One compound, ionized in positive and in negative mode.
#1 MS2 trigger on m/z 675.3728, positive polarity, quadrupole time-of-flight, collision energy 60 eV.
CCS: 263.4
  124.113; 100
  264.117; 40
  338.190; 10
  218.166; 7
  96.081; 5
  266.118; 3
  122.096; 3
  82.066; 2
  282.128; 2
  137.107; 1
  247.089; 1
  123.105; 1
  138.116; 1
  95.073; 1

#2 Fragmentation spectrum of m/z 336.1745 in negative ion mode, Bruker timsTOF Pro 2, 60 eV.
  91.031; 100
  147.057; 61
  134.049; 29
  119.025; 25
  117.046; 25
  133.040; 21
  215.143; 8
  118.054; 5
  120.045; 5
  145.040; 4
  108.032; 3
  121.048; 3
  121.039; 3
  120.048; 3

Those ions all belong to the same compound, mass 337.1828 from 675.3728 as [2M+H]+; 337.1818 from 336.1745 as [M-H]-.
Formula	C17H27N3O2S
Fragments	from the [M-H]- precursor, 118.054 C7H6N2-, 117.046 C7H5N2-, 91.031 C5H3N2-
Name	6-(2-methylpropane-2-sulfonyl)-N-[1-(prop-2-en-1-yl)piperidin-4-yl]pyridin-3-amine
Smiles	C=CCN1CCC(Nc2ccc(S(=O)(=O)C(C)(C)C)nc2)CC1
